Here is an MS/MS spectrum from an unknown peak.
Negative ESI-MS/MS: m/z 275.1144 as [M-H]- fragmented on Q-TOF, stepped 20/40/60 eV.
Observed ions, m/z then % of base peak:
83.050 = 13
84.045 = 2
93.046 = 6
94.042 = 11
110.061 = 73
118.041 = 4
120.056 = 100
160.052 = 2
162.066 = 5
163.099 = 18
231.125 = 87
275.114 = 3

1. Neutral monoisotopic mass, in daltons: 276.1222
2. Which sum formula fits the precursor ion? C13H15N4O3-
3. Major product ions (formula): 231.125 C12H15N4O-; 163.099 C8H11N4-; 162.066 C8H8N3O-; 120.056 C6H6N3-; 110.061 C6H8NO-; 94.042 C4H4N3-; 93.046 C5H5N2-; 83.050 C5H7O-
4. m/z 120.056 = C6H6N3-
5. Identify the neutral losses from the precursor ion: CO2 (carbon dioxide) to 231.125
6. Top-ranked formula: C13H16N4O3
7. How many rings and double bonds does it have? 8
8. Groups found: carboxylic acid, amide, piperazine
9. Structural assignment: O=C(O)C1(C(=O)N2CCN(c3cccnn3)CC2)CC1
